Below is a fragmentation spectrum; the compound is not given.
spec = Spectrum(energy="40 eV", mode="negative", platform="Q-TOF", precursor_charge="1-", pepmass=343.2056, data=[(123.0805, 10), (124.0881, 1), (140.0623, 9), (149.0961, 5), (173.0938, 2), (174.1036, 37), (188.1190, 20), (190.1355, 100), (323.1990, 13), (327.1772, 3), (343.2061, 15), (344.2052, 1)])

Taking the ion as [M-H]-, the neutral mass is 343.2056 + 1.0073 = 344.2129 Da.
formula_candidates=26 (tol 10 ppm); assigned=C18H25FN6; error=+1.2 ppm; rdbe=9
Interpreting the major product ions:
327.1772 C17H20FN6-, loss of CH4
323.1990 C18H23N6-, loss of hydrogen fluoride (FH)
190.1355 C11H16N3-, loss of C7H8FN3
188.1190 C11H14N3-, loss of C7H10FN3
174.1036 C10H12N3-, loss of C8H12FN3
140.0623 C6H7FN3-, loss of C12H17N3
The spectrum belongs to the C18H25FN6 compound n1[nH]c(C2CN(c3ncnc(CC)c3F)CC2C2CC2)nc1C(C)C.
